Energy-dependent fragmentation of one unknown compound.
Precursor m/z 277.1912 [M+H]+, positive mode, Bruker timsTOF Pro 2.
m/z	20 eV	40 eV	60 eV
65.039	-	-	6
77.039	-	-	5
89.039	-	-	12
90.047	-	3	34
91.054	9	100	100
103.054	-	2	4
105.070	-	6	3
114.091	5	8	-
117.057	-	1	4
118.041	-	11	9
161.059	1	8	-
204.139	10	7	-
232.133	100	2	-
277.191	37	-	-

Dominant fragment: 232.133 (C14H18NO2+) at low energy, 91.054 (C7H7+) at high energy.
Question: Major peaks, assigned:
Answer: 232.133 C14H18NO2+, 118.041 C8H6O+, 91.054 C7H7+, 90.047 C7H6+, 89.039 C7H5+
Question: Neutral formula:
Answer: C16H24N2O2
Question: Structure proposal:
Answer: CC1COCCN(C(=O)c2ccc(CN(C)C)cc2)C1
Question: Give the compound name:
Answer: dimethyl({[4-(6-methyl-1,4-oxazepane-4-carbonyl)phenyl]methyl})amine
